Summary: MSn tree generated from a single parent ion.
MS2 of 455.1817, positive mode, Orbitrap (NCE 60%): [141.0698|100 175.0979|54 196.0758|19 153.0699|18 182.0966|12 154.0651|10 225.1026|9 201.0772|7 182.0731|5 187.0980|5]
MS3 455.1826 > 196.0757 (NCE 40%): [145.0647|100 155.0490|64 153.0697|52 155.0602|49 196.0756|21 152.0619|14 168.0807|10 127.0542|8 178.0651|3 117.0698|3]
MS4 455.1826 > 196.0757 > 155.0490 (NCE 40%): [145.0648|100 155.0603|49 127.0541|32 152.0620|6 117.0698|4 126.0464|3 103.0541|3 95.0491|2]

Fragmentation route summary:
C25H23N6O3+ -(C12H13N5O2)-> C13H10NO+ -(C2H3N)-> C11H7O+
ADDUCT: [M+H]+
FORMULA: C25H22N6O3
SMILES: Cc1nc(-c2ccc(NC(=O)CN3C(=O)NC(C)(c4ccc5ccccc5c4)C3=O)cc2)n[nH]1
